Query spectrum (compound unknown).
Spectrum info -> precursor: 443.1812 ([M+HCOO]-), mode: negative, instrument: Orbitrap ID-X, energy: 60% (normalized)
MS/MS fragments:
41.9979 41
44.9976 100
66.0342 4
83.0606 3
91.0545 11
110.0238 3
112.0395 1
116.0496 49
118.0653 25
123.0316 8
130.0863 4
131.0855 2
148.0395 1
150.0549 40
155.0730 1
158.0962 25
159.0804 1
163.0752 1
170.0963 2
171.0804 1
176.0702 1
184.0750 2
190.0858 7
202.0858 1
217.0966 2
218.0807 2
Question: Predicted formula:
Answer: C22H26N2O5
Question: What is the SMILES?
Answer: COC(=O)C(Cc1ccccc1)NC(=O)CCCNC(=O)c1cccc(OC)c1
